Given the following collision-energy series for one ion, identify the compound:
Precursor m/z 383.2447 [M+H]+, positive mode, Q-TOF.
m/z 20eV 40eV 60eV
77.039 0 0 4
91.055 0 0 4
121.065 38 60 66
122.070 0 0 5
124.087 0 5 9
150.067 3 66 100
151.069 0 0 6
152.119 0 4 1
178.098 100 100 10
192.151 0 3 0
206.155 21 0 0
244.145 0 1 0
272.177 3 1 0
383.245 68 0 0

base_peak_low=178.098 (C9H12N3O+); base_peak_high=150.067 (C7H8N3O+)
{"formula": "C22H30N4O2", "smiles": "Cn1nc(C2CCC2)cc1NC(=O)N(Cc1ccc(OC)cc1)C(C)C1CC1"}
